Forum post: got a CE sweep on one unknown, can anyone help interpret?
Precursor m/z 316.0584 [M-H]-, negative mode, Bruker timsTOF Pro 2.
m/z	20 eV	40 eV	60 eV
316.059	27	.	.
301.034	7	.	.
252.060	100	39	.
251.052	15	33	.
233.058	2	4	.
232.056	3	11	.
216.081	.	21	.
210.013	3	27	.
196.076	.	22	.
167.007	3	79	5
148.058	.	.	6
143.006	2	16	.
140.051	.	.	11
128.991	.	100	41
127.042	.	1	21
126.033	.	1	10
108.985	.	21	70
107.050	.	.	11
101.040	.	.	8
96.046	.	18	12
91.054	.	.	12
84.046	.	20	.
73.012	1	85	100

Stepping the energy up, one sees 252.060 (C13H12ClFNO-) lose its lead to 73.012 (C3H5S-).
Assigned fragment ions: 252.060 C13H12ClFNO-, 210.013 C10H6ClFNO-, 196.076 C13H10NO-, 167.007 C9H5ClF-, 143.006 C7H5ClF-, 128.991 C6H3ClF-, 127.042 C9H5N-, 108.985 C6H2Cl-
Anyone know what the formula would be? C14H17ClFNO2S
What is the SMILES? C(C)(CS(C)=O)C(=O)NC1CC1c1ccc(Cl)c(F)c1
